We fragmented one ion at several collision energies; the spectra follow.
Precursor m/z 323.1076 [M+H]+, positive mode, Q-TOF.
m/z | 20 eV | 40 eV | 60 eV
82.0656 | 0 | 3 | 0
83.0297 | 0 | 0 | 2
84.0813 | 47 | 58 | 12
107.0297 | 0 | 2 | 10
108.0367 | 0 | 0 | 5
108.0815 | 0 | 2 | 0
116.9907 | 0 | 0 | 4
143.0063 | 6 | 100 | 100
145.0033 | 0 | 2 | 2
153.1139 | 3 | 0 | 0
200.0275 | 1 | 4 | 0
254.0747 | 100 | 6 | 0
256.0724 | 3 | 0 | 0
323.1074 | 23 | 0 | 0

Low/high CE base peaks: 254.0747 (C13H14ClFNO+) / 143.0063 (C7H5ClF+).
Base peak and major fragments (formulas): 254.0747 C13H14ClFNO+; 143.0063 C7H5ClF+; 84.0813 C5H10N+. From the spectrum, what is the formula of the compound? C15H16ClFN4O. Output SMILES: O=C(Cc1ccc(F)cc1Cl)N1CCC(n2ccnn2)CC1.
